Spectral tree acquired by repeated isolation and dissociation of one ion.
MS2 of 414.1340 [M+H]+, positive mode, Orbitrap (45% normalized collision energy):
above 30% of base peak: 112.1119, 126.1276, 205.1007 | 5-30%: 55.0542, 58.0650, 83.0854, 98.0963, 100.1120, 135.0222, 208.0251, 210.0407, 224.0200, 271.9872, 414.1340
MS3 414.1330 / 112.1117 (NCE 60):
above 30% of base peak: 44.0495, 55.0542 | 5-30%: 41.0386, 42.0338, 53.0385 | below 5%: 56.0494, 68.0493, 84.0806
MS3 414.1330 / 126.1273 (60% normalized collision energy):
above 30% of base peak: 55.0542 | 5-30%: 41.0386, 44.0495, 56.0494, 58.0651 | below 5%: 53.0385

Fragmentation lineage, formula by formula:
C18H28N3O2S3+, minus C11H14N2O2S3 gives C7H14N+
C18H28N3O2S3+, minus C10H12N2O2S3 gives C8H16N+
Neutral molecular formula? C18H27N3O2S3
Any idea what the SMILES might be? CC(C)c1csc(-c2ccc(S(=O)(=O)NCCN3CCCCC3C)s2)n1
Compound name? N-[2-(2-METHYLPIPERIDIN-1-YL)ETHYL]-5-[4-(PROPAN-2-YL)-1,3-THIAZOL-2-YL]THIOPHENE-2-SULFONAMIDE
